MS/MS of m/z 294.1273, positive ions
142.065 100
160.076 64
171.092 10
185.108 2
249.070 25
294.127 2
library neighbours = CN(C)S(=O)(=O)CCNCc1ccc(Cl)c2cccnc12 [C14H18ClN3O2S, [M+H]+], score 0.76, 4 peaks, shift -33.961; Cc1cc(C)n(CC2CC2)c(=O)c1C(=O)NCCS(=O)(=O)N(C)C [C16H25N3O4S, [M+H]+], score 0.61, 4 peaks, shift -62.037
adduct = [M+H]+
neutral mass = 293.1198
formula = C14H19N3O2S
groups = secondary amine; sulfonamide; benzene ring; pyridine
smiles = CN(C)S(=O)(=O)CCNCc1cccc2cccnc12
name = N,N-dimethyl-2-{[(quinolin-8-yl)methyl]amino}ethane-1-sulfonamide
instrument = Orbitrap ID-X
collision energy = NCE 30
